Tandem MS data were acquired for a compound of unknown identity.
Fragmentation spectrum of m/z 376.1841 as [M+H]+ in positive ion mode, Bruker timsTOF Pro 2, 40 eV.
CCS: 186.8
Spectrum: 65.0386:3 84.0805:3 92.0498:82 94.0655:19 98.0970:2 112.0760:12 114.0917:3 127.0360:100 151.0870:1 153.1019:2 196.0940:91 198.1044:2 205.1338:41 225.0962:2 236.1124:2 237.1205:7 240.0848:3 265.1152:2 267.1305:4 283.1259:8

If [M+H]+ is correct, the neutral compound is 376.1841 - 1.0073 = 375.1768 Da.
71 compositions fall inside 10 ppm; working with C20H23F2N3O2 (+2.6 ppm; RDBE 10).
Main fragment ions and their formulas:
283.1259 C14H17F2N2O2+, loss of C6H7N
205.1338 C12H17N2O+, loss of C8H7F2NO
196.0940 C11H12F2N+, loss of C9H12N2O2
127.0360 C7H5F2+, loss of C13H19N3O2
112.0760 C6H10NO+, loss of C14H14F2N2O
94.0655 C6H8N+, loss of C14H16F2N2O2
92.0498 C6H6N+, loss of C14H18F2N2O2
The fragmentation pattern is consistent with O=C1C(N(CCO)Cc2cccnc2)CCCN1Cc1ccc(F)cc1F, formula C20H23F2N3O2.
